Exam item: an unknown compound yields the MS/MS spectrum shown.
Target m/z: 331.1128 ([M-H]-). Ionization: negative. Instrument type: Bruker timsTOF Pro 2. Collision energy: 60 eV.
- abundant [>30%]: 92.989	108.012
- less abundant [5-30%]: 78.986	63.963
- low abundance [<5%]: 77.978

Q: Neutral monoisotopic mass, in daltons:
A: 332.1195
Q: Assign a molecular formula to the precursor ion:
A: C17H19N2O3S-
Q: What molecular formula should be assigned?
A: C17H20N2O3S
Q: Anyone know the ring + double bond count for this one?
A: 9
Q: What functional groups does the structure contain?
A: amide; sulfonamide; benzene ring
Q: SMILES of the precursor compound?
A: CNS(=O)(=O)CC(=O)NCc1ccc(-c2cccc(C)c2)cc1
